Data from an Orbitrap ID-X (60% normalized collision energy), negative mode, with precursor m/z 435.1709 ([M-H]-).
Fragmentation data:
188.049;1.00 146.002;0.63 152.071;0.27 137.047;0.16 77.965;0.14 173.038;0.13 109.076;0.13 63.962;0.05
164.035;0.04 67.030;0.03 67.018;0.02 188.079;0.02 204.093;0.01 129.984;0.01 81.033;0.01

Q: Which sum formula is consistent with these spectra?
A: C20H28N4O5S
Q: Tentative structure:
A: COc1cc(NC(=O)C2CCN(S(=O)(=O)c3cn(C(C)C)cn3)CC2)cc(OC)c1
Q: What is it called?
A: N-(3,5-DIMETHOXYPHENYL)-1-{[1-(PROPAN-2-YL)-1H-IMIDAZOL-4-YL]SULFONYL}PIPERIDINE-4-CARBOXAMIDE
